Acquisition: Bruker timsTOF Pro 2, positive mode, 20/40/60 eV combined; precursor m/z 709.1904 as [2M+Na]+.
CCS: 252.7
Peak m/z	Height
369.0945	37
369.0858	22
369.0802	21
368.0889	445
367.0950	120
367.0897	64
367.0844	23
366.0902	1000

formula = C16H22ClNO3S
fragments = 366.0902 C16H22ClNNaO3S+
